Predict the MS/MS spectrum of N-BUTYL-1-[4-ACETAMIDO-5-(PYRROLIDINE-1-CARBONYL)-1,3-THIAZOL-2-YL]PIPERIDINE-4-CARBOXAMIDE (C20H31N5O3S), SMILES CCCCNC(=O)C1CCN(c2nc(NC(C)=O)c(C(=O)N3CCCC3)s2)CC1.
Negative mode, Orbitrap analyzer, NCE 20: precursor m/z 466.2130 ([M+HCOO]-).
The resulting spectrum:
ABUNDANT (> 30 %): 44.998 420.206 [C20H30N5O3S-] | LESS ABUNDANT (5–30 %): 349.132 | LOW ABUNDANCE (≤ 5 %): 378.195
